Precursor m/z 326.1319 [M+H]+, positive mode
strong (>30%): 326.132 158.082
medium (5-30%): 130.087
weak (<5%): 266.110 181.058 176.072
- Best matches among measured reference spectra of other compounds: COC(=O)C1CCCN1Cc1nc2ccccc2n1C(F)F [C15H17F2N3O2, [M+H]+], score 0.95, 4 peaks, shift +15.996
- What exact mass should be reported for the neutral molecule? 325.1238
- What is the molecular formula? C15H17F2N3O3
- Identify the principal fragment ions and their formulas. 266.110 C13H14F2N3O+, 158.082 C7H12NO3+, 130.087 C6H12NO2+
- SMILES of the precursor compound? COC(=O)C1CC(O)CN1Cc1nc2ccccc2n1C(F)F
- MS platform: Bruker timsTOF Pro 2
- Collision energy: 20 eV
- Collision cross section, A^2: 169.9
